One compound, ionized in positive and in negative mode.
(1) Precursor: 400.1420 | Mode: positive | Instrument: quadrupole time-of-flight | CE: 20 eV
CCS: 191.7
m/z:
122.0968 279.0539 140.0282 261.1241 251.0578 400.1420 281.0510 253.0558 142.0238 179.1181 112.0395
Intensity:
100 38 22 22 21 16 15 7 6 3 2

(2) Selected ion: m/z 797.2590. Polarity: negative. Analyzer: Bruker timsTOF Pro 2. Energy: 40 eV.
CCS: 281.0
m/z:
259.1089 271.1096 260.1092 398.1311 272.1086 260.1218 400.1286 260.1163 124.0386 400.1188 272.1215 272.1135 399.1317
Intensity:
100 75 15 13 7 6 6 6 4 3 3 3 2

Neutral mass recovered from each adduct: 399.1347 from 400.1420 as [M+H]+, 399.1331 from 797.2590 as [2M-H]-.
{"formula": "C21H22ClN3O3", "fragments": "from the [2M-H]- precursor, 259.1089 C14H15N2O3-", "smiles": "Cc1cccc(C)c1NC(=O)CNC(=O)C1CC(=O)N(c2ccc(Cl)cc2)C1"}
